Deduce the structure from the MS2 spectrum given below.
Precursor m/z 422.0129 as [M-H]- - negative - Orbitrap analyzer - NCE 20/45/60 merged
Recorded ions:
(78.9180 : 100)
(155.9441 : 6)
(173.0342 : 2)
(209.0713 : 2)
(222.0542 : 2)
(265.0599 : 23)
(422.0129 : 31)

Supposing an [M-H]- ion, M works out to 422.0129 + 1.0073 = 423.0202 Da.
The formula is C20H14BrN3O3 (-4.0 ppm, RDBE 15).
Assign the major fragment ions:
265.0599 C15H9N2O3-, loss of C5H4BrN
155.9441 C5H3BrN-, loss of C15H10N2O3
78.9180 Br-, loss of C20H13N3O3; bromide
For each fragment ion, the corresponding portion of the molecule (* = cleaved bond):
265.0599 *C(=O)Nc1cc(C)c(O)c(-c2nc3ccccc3o2)c1
155.9441 *c1cncc(Br)c1
Confirmed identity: N-[3-(1,3-benzoxazol-2-yl)-4-hydroxy-5-methylphenyl]-5-bromonicotinamide, C20H14BrN3O3, Oc1c(C)cc(NC(=O)c2cncc(Br)c2)cc1-c1nc2ccccc2o1
